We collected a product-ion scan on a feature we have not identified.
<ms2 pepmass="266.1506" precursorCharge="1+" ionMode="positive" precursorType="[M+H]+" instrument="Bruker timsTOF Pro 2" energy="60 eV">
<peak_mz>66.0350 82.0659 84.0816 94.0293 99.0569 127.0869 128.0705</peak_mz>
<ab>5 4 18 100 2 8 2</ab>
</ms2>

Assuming [M+H]+, what neutral mass results? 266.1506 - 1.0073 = 265.1433 Da.
10 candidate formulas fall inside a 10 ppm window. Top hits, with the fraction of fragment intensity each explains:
C10H20FN3O4 -1.7 ppm, 28%
C13H19N3O3 +2.6 ppm, 100%
C11H16FN7 -6.8 ppm, 97%
C11H16FN7 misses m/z 128.0705; C13H19N3O3 gets it as C6H10NO2+.
Fragment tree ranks C13H19N3O3 first (+2.6 ppm, RDBE 6).
The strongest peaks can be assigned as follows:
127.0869 C6H11N2O+, loss of C7H9NO2
94.0293 C5H4NO+, loss of C8H16N2O2
84.0816 C5H10N+, loss of C8H10N2O3; tetrahydropyridinium (piperidine type)
82.0659 C5H8N+, loss of C8H12N2O3
66.0350 C4H4N+, loss of C9H16N2O3
Parts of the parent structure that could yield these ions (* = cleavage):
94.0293 *C(=O)c1ccc[nH]1
84.0816 *C1CCN(*)CC1
82.0659 *C1CCN(*)CC1
66.0350 *c1ccc[nH]1
Result: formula C13H19N3O3, SMILES CCOC(=O)N1CCC(NC(=O)c2ccc[nH]2)CC1
